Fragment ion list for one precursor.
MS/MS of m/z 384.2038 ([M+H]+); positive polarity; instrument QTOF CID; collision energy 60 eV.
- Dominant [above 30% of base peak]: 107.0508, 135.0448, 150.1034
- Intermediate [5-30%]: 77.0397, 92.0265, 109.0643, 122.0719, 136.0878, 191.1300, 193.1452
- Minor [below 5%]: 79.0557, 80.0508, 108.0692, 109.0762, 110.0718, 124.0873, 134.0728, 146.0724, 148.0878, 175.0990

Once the [M+H]+ adduct is accounted for, M = 384.2038 - 1.0073 = 383.1965 Da.
Of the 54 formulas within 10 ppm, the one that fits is C20H25N5O3 (+2.0 ppm, RDBE 11).
Assigned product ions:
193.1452 C10H17N4+, loss of C10H9NO3
191.1300 C10H15N4+, loss of C10H11NO3
150.1034 C8H12N3+, loss of C12H14N2O3
136.0878 C7H10N3+, loss of C13H16N2O3
135.0448 C8H7O2+, loss of C12H19N5O; methylenedioxybenzyl or methoxybenzoyl
122.0719 C6H8N3+, loss of C14H18N2O3
109.0643 C7H9O+, loss of C13H17N5O2
107.0508 C7H7O+, loss of C13H19N5O2
77.0397 C6H5+, loss of C14H21N5O3; phenyl
Cleaved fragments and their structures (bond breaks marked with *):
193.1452 *N1CCN(c2cc(C3CC3)n[nH]2)CC1
191.1300 *N1CCN(c2cc(C3CC3)n[nH]2)CC1
135.0448 *C(=O)c1cccc(OC)c1
122.0719 *N(*)c1cc(C2CC2)n[nH]1
These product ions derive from COc1cccc(C(=O)NCC(=O)N2CCN(c3cc(C4CC4)n[nH]3)CC2)c1, molecular formula C20H25N5O3.
